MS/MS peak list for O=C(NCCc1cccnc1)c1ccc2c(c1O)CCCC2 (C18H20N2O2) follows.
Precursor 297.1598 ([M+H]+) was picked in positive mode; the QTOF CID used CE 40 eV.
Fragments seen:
77.039:26[C6H5+] 78.034:29[C5H4N+] 93.057:53[C6H7N+] 94.065:147[C6H8N+] 106.065:999[C7H8N+] 107.049:20[C7H7O+] 123.092:714[C7H11N2+] 175.076:242[C11H11O2+]
Collision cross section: 174.6
